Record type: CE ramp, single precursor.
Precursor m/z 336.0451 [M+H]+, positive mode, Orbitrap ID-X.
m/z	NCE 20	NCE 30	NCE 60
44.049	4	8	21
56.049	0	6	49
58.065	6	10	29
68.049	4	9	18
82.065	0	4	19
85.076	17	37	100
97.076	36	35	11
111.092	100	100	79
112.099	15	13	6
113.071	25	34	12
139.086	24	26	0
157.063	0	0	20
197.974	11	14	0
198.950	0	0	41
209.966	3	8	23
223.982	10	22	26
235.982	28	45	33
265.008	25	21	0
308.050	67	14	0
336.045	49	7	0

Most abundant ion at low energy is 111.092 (C6H11N2+); at high energy it is 85.076 (C4H9N2+).
Formula: C13H14BrN5O
Smiles: N#Cc1cc(Br)cnc1N1CC(N2CCNC(=O)C2)C1
